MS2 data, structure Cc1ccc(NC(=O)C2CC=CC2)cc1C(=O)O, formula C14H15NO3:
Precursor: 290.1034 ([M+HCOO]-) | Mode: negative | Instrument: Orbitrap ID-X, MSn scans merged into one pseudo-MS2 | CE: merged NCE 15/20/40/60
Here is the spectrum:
strong (>30%): 200.1074 244.0970
medium (5-30%): 41.9983 110.0609 106.0660
